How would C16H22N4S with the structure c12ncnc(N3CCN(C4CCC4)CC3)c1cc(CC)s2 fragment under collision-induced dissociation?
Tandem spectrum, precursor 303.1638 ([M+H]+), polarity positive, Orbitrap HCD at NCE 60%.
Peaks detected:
mz=44.049 int=7; mz=55.054 int=11; mz=163.032 int=7; mz=191.051 int=48; mz=206.075 int=100; mz=217.067 int=9; mz=232.091 int=17
